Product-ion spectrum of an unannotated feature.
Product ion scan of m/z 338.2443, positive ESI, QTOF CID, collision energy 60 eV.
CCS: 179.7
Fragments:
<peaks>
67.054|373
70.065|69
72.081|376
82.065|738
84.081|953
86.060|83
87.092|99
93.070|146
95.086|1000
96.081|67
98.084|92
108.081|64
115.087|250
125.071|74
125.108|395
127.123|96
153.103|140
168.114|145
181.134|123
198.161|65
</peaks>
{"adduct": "[M+H]+", "formula": "C18H31N3O3", "name": "1-[1-(2-cyclohexyl-2-hydroxyacetyl)piperidin-4-yl]-4-methylpiperazin-2-one", "smiles": "CN1CCN(C2CCN(C(=O)C(O)C3CCCCC3)CC2)C(=O)C1"}
